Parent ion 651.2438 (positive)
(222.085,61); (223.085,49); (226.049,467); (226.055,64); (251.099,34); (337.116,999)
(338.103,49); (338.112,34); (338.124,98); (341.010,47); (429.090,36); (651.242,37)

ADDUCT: [2M+Na]+
FORMULA: C17H18N2O4
SMILES: O=C(O)C1CCCCN1C(=O)Cn1ccc(=O)c2ccccc21
INSTRUMENT: Bruker timsTOF Pro 2
COLLISION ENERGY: stepped 20/40/60 eV
CCS: 236.3
